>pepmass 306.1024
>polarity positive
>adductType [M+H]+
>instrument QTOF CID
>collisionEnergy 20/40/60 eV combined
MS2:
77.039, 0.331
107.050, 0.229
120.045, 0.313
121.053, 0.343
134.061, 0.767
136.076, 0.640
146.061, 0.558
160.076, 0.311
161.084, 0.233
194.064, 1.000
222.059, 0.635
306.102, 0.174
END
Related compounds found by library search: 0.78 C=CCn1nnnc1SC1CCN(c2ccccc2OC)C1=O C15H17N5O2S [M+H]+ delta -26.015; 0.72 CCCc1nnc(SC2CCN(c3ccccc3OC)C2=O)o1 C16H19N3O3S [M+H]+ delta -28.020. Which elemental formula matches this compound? C13H15N5O2S. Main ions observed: 194.064 C10H12NOS+, 136.076 C8H10NO+, 134.061 C8H8NO+. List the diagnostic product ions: 77.039 = phenyl. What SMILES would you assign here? COc1ccccc1N1CCC(Sc2nnnn2C)C1=O.
